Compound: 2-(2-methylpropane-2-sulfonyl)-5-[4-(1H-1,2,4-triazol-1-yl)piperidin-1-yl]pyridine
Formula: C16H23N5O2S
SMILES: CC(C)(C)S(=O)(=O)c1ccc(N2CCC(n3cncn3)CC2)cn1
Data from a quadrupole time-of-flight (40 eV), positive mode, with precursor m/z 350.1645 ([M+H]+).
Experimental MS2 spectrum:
278.090(0.07);
276.092(0.88) C12H14N5OS+;
209.056(0.06);
207.059(1.00) C10H11N2OS+;
206.051(0.05);
161.108(0.11) C10H13N2+;
159.092(0.12) C10H11N2+;
153.012(0.10) C6H5N2OS+
